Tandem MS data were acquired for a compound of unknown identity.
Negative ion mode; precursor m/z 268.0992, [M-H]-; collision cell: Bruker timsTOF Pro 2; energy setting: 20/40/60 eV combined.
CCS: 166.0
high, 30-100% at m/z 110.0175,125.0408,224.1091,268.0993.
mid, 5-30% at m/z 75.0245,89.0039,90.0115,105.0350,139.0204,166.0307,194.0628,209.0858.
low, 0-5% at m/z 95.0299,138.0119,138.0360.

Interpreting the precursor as [M-H]- gives M = 268.0992 + 1.0073, i.e. 269.1065 Da.
Even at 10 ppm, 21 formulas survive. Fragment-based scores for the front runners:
C13H16FNO4 +0.5 ppm, 100%
C7H20N5O2PS -3.9 ppm, 90%
C7H17FN5O3P +4.4 ppm, 90%
C16H15NO3 +4.8 ppm, 100%
C10H16N5O2P +8.6 ppm, 97%
Equally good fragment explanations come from C13H16FNO4 and C16H15NO3. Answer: C13H16FNO4, with +0.5 ppm error and RDBE 6.
Fragment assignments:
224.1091 C12H15FNO2-, loss of carbon dioxide (CO2)
209.0858 C11H12FNO2-, loss of C2H3O2
166.0307 C8H5FNO2-, loss of C5H10O2
139.0204 C7H4FO2-, loss of C6H11NO2
125.0408 C7H6FO-, loss of C6H9NO3
110.0175 C6H3FO-, loss of C7H12NO3
105.0350 C7H5O-, loss of C6H10FNO3
90.0115 C6H2O-, loss of C7H13FNO3
75.0245 C6H3-, loss of C7H12FNO4
Bond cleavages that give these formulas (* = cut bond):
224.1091 *C(NC(=O)c1ccc(OC)c(F)c1)C(C)C
166.0307 *NC(=O)c1ccc(OC)c(F)c1
139.0204 *Oc1ccc(C(*)=O)cc1F
125.0408 *c1ccc(OC)c(F)c1
Assigned: (2R)-2-[(3-fluoro-4-methoxyphenyl)formamido]-3-methylbutanoic acid / C13H16FNO4 / COc1ccc(C(=O)NC(C(=O)O)C(C)C)cc1F
